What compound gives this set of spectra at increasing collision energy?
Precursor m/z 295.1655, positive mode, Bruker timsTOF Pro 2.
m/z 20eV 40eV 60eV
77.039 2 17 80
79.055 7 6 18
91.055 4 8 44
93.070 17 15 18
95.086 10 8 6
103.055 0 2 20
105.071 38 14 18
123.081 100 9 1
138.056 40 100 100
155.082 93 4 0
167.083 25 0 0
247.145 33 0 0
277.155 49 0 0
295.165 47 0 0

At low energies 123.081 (C8H11O+) dominates the spectrum; 138.056 (C7H8NO2+) does so at high energies.
What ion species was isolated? [M+H]+
Empirical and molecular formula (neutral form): C15H22N2O4
Structure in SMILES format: CCCc1cc(C(=O)NC2CC(O)C23CCOCC3)no1
